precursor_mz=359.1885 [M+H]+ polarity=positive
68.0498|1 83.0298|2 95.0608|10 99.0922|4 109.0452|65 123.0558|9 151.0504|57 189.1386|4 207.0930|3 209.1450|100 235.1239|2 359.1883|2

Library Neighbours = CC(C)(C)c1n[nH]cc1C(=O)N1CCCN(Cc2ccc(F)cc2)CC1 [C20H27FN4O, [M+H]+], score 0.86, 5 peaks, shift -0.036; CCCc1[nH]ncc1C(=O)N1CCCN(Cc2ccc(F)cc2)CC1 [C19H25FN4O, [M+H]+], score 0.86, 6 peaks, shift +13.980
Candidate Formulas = C10H26N6O8 (0.0 ppm), C19H23FN4O2 (+2.0 ppm), C12H28F2N6S2 (+7.6 ppm), C16H33ClFO3P (-7.7 ppm); 61 CHNOPSFCl formulas within 10 ppm
Formula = C19H23FN4O2
Smiles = Cn1cccc(NC(=O)N2CCCN(Cc3ccc(F)cc3)CC2)c1=O
Name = 4-[(4-fluorophenyl)methyl]-N-(1-methyl-2-oxo-1,2-dihydropyridin-3-yl)-1,4-diazepane-1-carboxamide
Instrument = Bruker timsTOF Pro 2
Collision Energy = stepped 20/40/60 eV
Ccs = 179.4
